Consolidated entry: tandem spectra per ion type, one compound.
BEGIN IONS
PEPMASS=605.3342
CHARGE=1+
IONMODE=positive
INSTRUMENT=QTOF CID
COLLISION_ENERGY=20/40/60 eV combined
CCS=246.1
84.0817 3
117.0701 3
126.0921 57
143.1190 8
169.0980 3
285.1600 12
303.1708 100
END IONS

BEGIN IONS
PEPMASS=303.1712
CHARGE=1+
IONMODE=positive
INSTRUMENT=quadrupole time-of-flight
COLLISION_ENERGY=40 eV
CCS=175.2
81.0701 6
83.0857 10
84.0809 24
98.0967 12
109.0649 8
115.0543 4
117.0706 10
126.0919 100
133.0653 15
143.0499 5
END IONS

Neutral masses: 302.1635 from 605.3342 as [2M+H]+, 302.1639 from 303.1712 as [M+H]+.
- State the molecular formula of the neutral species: C17H22N2O3
- Fragmentation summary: from the [2M+H]+ precursor, 303.1708 C17H23N2O3+; 285.1600 C17H21N2O2+; 143.1190 C7H15N2O+; 126.0921 C7H12NO+
- Resolved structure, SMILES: CC1(C)NC(=O)CCC1NC(=O)C1(O)Cc2ccccc2C1
